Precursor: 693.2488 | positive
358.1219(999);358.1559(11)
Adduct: [2M+Na]+
Formula: C16H21N3O3S
Instrument: Bruker timsTOF Pro 2
Collision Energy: 20 eV
Ccs: 251.7
